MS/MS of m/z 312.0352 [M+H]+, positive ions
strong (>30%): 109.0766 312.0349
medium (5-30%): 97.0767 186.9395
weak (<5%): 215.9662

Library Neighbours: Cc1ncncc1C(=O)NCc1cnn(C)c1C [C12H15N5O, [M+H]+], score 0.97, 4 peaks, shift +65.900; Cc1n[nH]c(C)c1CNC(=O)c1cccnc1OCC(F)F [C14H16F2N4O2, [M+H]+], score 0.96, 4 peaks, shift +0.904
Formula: C12H14BrN3O2
Precursor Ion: C12H15BrN3O2+
Groups: amide; furan; pyrazole; aryl bromide
Smiles: Cc1cc(Br)oc1C(=O)NCc1cnn(C)c1C
Instrument: Bruker timsTOF Pro 2
Collision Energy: 20 eV
Ccs: 170.0
